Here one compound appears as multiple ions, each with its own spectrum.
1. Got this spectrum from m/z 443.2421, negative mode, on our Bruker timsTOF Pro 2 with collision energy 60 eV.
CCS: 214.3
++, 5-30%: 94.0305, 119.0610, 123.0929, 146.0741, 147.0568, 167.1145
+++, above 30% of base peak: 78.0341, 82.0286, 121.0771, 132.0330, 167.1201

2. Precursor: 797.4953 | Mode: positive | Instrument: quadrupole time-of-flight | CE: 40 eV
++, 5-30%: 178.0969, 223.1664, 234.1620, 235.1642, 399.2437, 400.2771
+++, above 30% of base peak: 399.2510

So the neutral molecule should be 398.2439 from 443.2421 as [M+HCOO]-; 398.2440 from 797.4953 as [2M+H]+.
Q: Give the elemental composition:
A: C21H30N6O2
Q: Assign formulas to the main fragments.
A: from the [2M+H]+ precursor, 399.2510 C21H31N6O2+; 234.1620 C13H20N3O+; 178.0969 C9H12N3O+
Q: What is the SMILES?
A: CC(NC(=O)NCC1CC(=O)N(C(C)(C)C)C1c1cnn(C)c1)c1cccnc1
